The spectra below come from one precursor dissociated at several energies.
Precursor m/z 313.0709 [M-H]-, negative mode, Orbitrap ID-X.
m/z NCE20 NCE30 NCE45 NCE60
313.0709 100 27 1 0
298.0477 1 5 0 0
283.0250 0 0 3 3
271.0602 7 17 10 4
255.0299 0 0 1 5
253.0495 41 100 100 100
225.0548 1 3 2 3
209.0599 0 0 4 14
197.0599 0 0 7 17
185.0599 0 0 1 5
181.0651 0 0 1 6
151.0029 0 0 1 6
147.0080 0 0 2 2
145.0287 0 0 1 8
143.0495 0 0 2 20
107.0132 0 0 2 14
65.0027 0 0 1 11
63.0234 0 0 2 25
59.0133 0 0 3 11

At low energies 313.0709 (C17H13O6-) dominates the spectrum; 253.0495 (C15H9O4-) does so at high energies.
Q: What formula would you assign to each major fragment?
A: 271.0602 C15H11O5-, 253.0495 C15H9O4-, 209.0599 C14H9O2-, 197.0599 C13H9O2-, 143.0495 C10H7O-, 107.0132 C6H3O2-, 65.0027 C4HO-, 63.0234 C5H3-
Q: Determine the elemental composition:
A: C17H14O6
Q: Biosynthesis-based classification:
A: Shikimates and Phenylpropanoids > Flavonoids
Q: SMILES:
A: CC(=O)OC1C(=O)c2c(O)cc(O)cc2OC1c1ccccc1
Q: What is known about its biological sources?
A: Populus yunnanensis, Populus tristis and others
